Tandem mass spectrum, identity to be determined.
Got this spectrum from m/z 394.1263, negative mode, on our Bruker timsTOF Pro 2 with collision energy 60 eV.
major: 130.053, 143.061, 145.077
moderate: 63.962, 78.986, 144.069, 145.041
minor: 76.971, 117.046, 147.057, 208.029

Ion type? [M-H]-
Molecular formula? C18H25N3O3S2
Putative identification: N-[3-(ethylsulfanyl)cyclopentyl]-2-[2-(methanesulfonylmethyl)-1H-1,3-benzodiazol-1-yl]acetamide
Proposed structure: CCSC1CCC(NC(=O)Cn2c(CS(C)(=O)=O)nc3ccccc32)C1
